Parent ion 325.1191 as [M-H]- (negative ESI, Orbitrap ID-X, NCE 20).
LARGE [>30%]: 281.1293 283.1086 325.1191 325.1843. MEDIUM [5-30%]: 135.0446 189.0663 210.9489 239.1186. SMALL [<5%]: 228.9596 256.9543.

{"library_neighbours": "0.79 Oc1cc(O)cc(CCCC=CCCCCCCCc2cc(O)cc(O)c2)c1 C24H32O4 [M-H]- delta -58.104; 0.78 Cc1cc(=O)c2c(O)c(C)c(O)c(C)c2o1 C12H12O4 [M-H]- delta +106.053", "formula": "C18H18N2O4", "neutral_losses": "C2H2O (ketene) to 283.1086; CO2 (carbon dioxide) to 281.1293", "smiles": "CC(=O)Nc1ccc(C(=O)NCCc2ccc(C(=O)O)cc2)cc1"}
